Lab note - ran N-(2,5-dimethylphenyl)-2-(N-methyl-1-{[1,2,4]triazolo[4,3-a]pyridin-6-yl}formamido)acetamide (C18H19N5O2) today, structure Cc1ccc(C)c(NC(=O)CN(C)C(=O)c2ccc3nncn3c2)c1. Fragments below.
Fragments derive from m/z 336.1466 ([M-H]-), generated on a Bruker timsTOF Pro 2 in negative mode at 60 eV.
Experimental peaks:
Dominant: 145.052 [C7H5N4-] 147.044 174.055
Intermediate: 90.023 91.029 117.046 118.041 [C6H4N3-] 120.033 132.032 144.020 [C7H2N3O-] 146.037 [C7H4N3O-] 146.059 [C9H8NO-] 147.056 173.021 173.046 [C8H5N4O-] 200.033 [C9H4N4O2-] 200.038
Minor: 89.013 132.055 189.076 [C9H9N4O-]
CCS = 183.5
